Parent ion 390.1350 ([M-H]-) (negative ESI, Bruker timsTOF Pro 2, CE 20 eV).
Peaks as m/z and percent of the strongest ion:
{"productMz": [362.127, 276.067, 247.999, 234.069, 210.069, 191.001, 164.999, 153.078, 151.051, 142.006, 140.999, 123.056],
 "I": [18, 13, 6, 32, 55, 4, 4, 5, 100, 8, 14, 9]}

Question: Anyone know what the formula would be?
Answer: C18H22ClN5O3
Question: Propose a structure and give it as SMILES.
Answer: CN(C)C(=O)Cn1cc(C(=O)Nc2cc(Cl)ccc2OCC2CCC2)nn1
